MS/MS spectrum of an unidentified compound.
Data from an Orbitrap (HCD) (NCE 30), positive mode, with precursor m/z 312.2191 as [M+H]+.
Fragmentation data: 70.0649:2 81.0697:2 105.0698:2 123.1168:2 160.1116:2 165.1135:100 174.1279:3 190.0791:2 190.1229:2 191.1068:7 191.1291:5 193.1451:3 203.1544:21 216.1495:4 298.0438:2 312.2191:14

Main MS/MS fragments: 193.1451 C10H17N4+; 191.1291 C10H15N4+; 174.1279 C12H16N+; 165.1135 C8H13N4+
Elemental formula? C18H25N5
Compound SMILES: CCNc1ccnc(N2CCN(CCc3ccccc3)CC2)n1
